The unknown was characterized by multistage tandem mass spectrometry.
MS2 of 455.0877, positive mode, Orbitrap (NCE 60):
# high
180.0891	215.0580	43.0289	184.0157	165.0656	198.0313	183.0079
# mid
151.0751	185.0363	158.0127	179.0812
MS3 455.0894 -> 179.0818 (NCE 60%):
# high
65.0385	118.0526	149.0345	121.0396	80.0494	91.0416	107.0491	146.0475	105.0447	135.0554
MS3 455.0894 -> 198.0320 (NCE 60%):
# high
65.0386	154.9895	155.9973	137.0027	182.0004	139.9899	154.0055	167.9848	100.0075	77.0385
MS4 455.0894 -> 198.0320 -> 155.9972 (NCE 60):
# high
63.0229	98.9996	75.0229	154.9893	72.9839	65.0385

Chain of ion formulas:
C19H21Cl2N4O5+ -(C10H10Cl2N2O3)-> C9H11N2O2+
C19H21Cl2N4O5+ -(C10H12ClN3O3)-> C9H9ClNO2+ -(C2H4N)-> C7H5ClO2+
1. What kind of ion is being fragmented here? [M+H]+
2. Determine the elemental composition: C19H20Cl2N4O5
3. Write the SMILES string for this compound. COc1cc(C=NNC(=O)NN=Cc2cc(Cl)c(OC)c(OC)c2)cc(Cl)c1OC
